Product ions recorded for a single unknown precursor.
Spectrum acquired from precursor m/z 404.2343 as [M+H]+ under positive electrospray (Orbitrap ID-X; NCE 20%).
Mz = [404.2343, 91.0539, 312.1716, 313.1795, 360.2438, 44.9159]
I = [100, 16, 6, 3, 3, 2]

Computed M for [M+H]+: 404.2343 - 1.0073 = 403.2270
Searched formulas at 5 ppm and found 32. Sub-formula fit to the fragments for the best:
C22H30FN3O3 -0.2 ppm, 93%
C23H34NO3P -1.5 ppm, 93%
C24H34ClNO2 -1.9 ppm, 93%
C25H29N3O2 +2.6 ppm, 93%
C15H27F2N9O2 +3.6 ppm, 93%
Candidate C25H29N3O2 preferred (+2.6 ppm, RDBE 13); candidates such as C22H30FN3O3 achieve the same coverage only with more heteroatom kinds.
What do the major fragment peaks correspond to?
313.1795 C18H23N3O2+, loss of C7H7
312.1716 C18H22N3O2+, loss of toluene (C7H8)
91.0539 C7H7+, loss of C18H23N3O2; benzyl/tropylium
Give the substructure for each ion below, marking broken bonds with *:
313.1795 *OC(=O)NCC1CC2c3cccc4c3c(cn4C)CC2N(C)C1
312.1716 *OC(=O)NCC1CC2c3cccc4c3c(cn4C)CC2N(C)C1
91.0539 *Cc1ccccc1
Q: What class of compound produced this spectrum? Quinolines and derivatives / Indoloquinolines
The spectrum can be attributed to metergoline, C25H29N3O2, CN1CC(CNC(=O)OCc2ccccc2)CC2c3cccc4c3c(cn4C)CC21.
